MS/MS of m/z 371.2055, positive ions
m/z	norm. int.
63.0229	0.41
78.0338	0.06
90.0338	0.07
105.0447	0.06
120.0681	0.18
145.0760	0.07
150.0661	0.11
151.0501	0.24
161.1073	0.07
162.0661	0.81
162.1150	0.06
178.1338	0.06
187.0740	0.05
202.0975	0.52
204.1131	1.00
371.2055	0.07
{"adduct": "[M+H]+", "formula": "C18H25F3N4O", "fragments": "204.1131 C11H14N3O+, 202.0975 C11H12N3O+, 162.0661 C8H8N3O+", "smiles": "C1CC(C(F)(F)F)CCC1NC(=O)NCc1ccnc(N2CCCC2)c1", "instrument": "Orbitrap ID-X, MSn scans merged into one pseudo-MS2", "collision_energy": "NCE 20/40/45/60 merged"}
